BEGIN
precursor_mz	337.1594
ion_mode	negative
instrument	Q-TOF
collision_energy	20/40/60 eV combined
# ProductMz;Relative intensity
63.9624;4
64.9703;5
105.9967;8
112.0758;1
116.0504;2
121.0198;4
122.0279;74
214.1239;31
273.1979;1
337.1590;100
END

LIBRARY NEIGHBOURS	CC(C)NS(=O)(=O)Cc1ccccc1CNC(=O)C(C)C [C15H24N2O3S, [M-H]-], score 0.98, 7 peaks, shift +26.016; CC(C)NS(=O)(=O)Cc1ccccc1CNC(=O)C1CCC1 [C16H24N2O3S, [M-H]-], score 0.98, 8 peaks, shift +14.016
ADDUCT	[M-H]-
FORMULA	C17H26N2O3S
PRECURSOR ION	C17H25N2O3S-
FRAGMENTS	214.1239 C14H16NO-; 122.0279 C3H8NO2S-; 105.9967 C2H4NO2S-; 64.9703 HO2S-; 63.9624 O2S-
SMILES	CC(C)NS(=O)(=O)Cc1ccccc1CNC(=O)C1CCCC1
